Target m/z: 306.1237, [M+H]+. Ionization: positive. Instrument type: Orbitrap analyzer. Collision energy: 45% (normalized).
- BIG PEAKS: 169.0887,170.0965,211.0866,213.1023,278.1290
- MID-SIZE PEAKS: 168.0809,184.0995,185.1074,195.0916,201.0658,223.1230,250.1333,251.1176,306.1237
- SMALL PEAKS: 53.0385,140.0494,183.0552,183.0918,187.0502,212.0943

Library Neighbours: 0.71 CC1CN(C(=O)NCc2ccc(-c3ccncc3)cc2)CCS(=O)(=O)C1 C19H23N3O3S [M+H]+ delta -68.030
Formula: C18H15N3O2
Fragments: 211.0866 C13H11N2O+; 170.0965 C12H12N+; 169.0887 C12H11N+
Smiles: O=C(NN=Cc1ccoc1)c1cc(C2CC2)nc2ccccc12
